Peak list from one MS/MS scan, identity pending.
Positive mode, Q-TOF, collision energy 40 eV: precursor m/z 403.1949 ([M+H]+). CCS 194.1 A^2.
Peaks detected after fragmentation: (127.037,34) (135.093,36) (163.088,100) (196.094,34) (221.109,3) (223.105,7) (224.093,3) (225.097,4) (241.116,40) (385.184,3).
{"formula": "C21H24F2N4O2", "smiles": "O=C(Cc1n[nH]c2c1CCCC2)NC1CCCN(Cc2ccc(F)cc2F)C1=O"}
